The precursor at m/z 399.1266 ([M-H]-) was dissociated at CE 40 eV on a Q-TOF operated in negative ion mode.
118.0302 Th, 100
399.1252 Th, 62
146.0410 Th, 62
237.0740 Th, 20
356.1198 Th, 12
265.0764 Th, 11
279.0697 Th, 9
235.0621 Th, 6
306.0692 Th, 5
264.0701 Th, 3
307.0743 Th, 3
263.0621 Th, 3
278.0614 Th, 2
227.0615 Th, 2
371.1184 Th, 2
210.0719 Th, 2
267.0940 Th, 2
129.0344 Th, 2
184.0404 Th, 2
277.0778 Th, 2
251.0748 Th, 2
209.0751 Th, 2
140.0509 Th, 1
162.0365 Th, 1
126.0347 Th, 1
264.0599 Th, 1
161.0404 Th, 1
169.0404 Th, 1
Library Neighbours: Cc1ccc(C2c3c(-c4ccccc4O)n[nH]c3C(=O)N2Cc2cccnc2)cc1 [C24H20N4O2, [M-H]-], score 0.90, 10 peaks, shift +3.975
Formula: C23H17FN4O2
Fragments: 356.1198 C22H15FN3O-; 306.0692 C17H9FN3O2-; 264.0701 C16H9FN2O-; 146.0410 C9H5FN-; 118.0302 C7H4NO-
Neutral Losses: CHNO (isocyanic acid) to 356.1198
Rdbe: 17
Smiles: O=C1c2[nH]nc(-c3ccccc3O)c2C(c2ccc(F)cc2)N1Cc1cccnc1
